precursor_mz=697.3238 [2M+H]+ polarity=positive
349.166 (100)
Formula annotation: C20H20N4O2. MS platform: Bruker timsTOF Pro 2. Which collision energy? 20 eV. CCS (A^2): 254.6.
